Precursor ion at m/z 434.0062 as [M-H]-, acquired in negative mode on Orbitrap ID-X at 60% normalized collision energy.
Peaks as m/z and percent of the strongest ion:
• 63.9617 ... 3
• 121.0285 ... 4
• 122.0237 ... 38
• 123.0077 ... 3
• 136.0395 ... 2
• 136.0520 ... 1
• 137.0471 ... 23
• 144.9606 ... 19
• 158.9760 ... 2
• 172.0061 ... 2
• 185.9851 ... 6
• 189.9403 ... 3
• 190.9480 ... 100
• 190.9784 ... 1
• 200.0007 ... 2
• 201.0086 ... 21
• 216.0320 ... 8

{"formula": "C17H19Cl2NO4S2", "rdbe": "8", "smiles": "COc1ccc(S(=O)(=O)NCCSCc2ccc(Cl)cc2Cl)cc1OC"}
